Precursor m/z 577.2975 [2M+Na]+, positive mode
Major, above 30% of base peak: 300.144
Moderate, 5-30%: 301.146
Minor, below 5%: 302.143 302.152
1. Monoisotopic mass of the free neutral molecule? 277.1539
2. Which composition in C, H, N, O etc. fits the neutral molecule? C13H19N5O2
3. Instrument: Bruker timsTOF Pro 2
4. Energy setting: 20 eV
5. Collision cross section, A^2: 239.7
